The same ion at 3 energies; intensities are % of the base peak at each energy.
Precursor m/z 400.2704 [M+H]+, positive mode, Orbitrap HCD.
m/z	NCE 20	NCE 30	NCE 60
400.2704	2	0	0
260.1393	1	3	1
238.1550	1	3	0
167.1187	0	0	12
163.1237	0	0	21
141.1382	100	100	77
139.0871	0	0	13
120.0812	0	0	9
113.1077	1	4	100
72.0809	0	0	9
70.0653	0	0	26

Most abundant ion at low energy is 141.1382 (C8H17N2+); at high energy it is 113.1077 (C6H13N2+).
Which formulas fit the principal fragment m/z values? 167.1187 C9H15N2O+; 163.1237 C10H15N2+; 141.1382 C8H17N2+; 139.0871 C7H11N2O+; 113.1077 C6H13N2+; 70.0653 C4H8N+. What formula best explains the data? C22H33N5O2. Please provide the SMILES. O=C(CCNC(=O)N1CCC(N2CCCC2)C1)N1CCN(c2ccccc2)CC1.
